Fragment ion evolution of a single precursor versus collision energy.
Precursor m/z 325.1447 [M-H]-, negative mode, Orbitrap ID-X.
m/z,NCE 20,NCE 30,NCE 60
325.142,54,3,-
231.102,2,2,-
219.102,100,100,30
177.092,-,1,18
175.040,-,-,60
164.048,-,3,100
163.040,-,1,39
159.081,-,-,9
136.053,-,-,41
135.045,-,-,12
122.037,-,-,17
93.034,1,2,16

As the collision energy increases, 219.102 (C13H15O3-) gives way to 164.048 (C9H8O3-) as the dominant ion.
1. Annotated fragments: 219.102 C13H15O3-, 177.092 C11H13O2-, 175.040 C10H7O3-, 164.048 C9H8O3-, 163.040 C9H7O3-, 136.053 C8H8O2-, 135.045 C8H7O2-, 122.037 C7H6O2-
2. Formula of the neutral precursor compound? C20H22O4
3. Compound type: Linear 1,3-diarylpropanoids / Chalcones and dihydrochalcones
4. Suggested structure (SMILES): CC(C)=CCc1c(O)ccc(C(=O)CCc2ccc(O)cc2)c1O
